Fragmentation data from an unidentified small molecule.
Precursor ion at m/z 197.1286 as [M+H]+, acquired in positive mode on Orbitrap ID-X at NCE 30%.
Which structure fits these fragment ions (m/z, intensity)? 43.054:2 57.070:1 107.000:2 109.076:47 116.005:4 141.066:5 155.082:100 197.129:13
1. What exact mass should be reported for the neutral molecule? 196.1212
2. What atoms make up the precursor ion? C10H17N2O2+
3. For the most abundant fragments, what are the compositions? 155.082 C7H11N2O2+; 141.066 C6H9N2O2+; 109.076 C6H9N2+
4. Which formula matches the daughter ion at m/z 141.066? C6H9N2O2+
5. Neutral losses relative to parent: C3H6 (propene) to 155.082, C4H8O2 (C4H8O2) to 109.076
6. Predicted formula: C10H16N2O2
7. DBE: 4
8. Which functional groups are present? carboxylic acid, pyrazole
9. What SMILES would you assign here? Cc1nn(C(C)C)c(C)c1CC(=O)O
